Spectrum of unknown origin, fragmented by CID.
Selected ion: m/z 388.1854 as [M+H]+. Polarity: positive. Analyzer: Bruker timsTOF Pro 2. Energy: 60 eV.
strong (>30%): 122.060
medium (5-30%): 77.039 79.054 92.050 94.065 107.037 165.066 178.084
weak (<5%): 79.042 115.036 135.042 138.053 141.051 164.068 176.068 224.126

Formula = C18H24F3N3O3
Smiles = COc1cccc(CNC(=O)N2CCC(C(F)(F)F)C3(CCOCC3)C2)n1
